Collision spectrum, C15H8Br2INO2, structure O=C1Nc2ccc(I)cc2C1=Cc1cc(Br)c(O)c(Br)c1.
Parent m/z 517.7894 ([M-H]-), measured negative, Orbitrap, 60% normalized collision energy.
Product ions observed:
"437.8614","3" <C15H6BrINO2->|"393.8701","7" <C14H6BrIN->|"390.8832","20" <C15H7Br2NO2->|"389.8755","7" <C15H6Br2NO2->|"126.9043","38" <I->|
"78.9183","100" <Br->
